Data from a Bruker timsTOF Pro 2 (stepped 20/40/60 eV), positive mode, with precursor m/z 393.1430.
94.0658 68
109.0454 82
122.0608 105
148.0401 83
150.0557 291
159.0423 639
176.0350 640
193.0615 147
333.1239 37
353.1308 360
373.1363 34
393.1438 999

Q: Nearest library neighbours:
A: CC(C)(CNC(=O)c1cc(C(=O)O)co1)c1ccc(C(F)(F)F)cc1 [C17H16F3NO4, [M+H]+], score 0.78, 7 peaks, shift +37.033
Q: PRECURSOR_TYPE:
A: [M+H]+
Q: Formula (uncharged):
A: C20H19F3N2O3
Q: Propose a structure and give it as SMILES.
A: CC(C)(CNC(=O)c1ccc2c(c1)NC(=O)CO2)c1ccc(C(F)(F)F)cc1
